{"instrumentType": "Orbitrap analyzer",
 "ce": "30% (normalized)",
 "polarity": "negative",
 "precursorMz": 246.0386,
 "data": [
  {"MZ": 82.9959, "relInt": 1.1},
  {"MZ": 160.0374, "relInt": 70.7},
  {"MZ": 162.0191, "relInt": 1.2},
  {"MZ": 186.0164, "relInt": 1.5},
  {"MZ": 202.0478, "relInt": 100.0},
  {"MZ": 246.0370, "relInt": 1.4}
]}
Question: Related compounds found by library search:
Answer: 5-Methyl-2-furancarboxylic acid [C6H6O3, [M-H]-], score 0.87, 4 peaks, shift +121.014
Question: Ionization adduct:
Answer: [M-H]-
Question: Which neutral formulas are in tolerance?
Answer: C6H14ClNO7 (0.0 ppm), C10H8F3NO3 (+1.0 ppm), C8H5N7O3 (+2.0 ppm); 13 CHNOPSFCl formulas within 5 ppm
Question: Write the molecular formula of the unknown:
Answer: C10H8F3NO3
Question: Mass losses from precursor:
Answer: CO2 (carbon dioxide) to 202.0478
Question: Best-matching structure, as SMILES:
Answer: CC(=O)Nc1cc(C(=O)O)cc(C(F)(F)F)c1
